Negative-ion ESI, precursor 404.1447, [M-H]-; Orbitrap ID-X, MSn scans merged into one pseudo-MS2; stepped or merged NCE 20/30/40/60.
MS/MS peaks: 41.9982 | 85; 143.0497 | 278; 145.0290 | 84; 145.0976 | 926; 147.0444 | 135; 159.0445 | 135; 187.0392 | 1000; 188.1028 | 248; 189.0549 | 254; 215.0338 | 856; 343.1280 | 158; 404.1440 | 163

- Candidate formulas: C11H24FN5O10 (+3.1 ppm), C19H23N3O7 (-4.0 ppm), C18H24ClN7S (+4.3 ppm); 65 CHNOPSFCl formulas within 5 ppm
- Formula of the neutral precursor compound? C19H23N3O7
- Assigned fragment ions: 343.1280 C18H19N2O5-; 215.0338 C12H7O4-; 189.0549 C11H9O3-; 188.1028 C7H14N3O3-; 187.0392 C11H7O3-; 147.0444 C9H7O2-; 145.0976 C6H13N2O2-; 143.0497 C10H7O-
- Which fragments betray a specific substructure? 41.9982 = cyanate
- Structural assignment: Cc1c(CC(=O)NC(CCCCNC(N)=O)C(=O)O)c(=O)oc2cc(O)ccc12
- Identity: EiM07-28582
